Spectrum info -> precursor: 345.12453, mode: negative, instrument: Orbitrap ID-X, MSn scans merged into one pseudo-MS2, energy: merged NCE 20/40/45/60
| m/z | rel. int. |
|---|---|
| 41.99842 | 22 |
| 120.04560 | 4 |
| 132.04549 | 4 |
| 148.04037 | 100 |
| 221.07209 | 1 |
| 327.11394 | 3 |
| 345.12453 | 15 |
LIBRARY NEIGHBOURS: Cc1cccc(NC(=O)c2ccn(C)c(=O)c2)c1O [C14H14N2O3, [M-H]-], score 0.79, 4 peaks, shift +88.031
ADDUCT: [M-H]-
FORMULA: C21H18N2O3
FRAGMENTS: 148.04037 C8H6NO2-; 120.04560 C7H6NO-; 41.99842 CNO-
SMILES: c12cc(-c3cncc(C(=O)Nc4c(C)cccc4O)c3)ccc1OCC2
